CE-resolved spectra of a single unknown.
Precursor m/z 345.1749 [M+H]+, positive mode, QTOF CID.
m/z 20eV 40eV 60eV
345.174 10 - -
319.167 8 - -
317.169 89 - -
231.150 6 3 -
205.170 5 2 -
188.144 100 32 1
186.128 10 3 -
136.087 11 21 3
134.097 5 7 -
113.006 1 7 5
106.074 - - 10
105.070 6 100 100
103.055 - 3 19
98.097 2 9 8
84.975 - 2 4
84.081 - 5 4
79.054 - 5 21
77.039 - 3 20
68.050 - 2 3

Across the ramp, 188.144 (C13H18N+) is the base peak at the low end and 105.070 (C8H9+) at the high end.
Q: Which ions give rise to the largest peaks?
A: 188.144 C13H18N+, 105.070 C8H9+, 103.055 C8H7+, 79.054 C6H7+, 77.039 C6H5+
Q: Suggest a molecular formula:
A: C18H24N4OS
Q: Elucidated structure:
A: CCc1nnsc1C(=O)NC1CCN(CCc2ccccc2)CC1
